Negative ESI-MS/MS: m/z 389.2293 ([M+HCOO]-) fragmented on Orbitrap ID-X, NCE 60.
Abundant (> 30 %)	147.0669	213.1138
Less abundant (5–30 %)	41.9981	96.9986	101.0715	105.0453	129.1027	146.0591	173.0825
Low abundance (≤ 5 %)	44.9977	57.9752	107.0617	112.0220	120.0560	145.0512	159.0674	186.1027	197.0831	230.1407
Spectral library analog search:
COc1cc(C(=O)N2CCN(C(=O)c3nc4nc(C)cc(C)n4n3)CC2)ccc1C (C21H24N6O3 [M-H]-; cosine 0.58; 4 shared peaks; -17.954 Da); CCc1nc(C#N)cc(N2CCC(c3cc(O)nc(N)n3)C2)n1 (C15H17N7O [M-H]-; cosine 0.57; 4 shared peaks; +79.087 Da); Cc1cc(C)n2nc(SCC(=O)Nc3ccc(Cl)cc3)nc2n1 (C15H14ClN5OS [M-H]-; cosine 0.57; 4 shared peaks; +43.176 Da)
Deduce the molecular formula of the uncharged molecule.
C18H28N6O
Peak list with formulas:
213.1138 C12H13N4-, 173.0825 C9H9N4-, 147.0669 C7H7N4-, 105.0453 C6H5N2-, 41.9981 CNO-
Are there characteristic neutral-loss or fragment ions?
41.9981 = cyanate
Structure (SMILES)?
CCN(CC)CC(=O)NCC1CC(Nc2ncnc3cc(C)[nH]c23)C1
